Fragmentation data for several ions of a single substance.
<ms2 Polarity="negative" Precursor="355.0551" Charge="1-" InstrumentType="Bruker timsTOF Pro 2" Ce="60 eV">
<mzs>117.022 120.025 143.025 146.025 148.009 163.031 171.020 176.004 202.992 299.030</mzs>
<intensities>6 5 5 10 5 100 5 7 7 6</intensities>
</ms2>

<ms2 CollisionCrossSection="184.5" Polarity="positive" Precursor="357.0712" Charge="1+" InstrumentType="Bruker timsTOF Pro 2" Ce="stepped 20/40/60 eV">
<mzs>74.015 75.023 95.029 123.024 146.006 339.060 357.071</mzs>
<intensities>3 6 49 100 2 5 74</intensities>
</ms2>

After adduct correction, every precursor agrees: 356.0624 from 355.0551 as [M-H]-; 356.0639 from 357.0712 as [M+H]+.
What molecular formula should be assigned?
C18H13FN2O3S
Assigned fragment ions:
from the [M+H]+ precursor, 339.060 C18H12FN2O2S+, 123.024 C7H4FO+, 95.029 C6H4F+, 75.023 C6H3+, 74.015 C6H2+
What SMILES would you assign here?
O=C(Nc1nc(-c2ccc3c(c2)OCCO3)cs1)c1ccc(F)cc1
